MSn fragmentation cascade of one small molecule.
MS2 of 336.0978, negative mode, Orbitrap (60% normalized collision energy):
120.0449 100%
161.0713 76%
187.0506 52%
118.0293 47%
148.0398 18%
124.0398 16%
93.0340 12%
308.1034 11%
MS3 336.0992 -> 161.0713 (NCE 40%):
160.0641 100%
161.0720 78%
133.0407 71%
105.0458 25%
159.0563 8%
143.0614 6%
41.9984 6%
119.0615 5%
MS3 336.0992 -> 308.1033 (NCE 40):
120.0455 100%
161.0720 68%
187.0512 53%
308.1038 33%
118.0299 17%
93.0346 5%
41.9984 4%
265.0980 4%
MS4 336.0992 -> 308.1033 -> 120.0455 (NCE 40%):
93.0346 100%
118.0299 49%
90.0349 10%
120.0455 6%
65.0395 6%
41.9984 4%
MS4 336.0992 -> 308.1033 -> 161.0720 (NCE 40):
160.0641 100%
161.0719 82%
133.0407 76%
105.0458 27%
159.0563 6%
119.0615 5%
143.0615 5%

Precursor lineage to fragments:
C18H14N3O4- -(C9H5NO3)-> C9H9N2O-
C18H14N3O4- -(CO)-> C17H14N3O3- -(C10H8N2O2)-> C7H6NO-
C18H14N3O4- -(CO)-> C17H14N3O3- -(C8H5NO2)-> C9H9N2O-
- Adduct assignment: [M-H]-
- Which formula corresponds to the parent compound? C18H15N3O4
- Structure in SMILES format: O=C1CCc2cc(NC(=O)c3ccc4c(c3)OCC(=O)N4)ccc2N1
